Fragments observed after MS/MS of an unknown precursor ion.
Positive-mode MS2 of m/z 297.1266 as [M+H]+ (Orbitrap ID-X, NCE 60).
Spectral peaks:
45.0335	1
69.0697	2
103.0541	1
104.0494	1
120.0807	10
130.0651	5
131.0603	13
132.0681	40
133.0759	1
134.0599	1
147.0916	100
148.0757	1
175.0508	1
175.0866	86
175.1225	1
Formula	C14H20N2O3S
Smiles	Cc1cccc(C2=NC(C(C)C)CO2)c1NS(C)(=O)=O
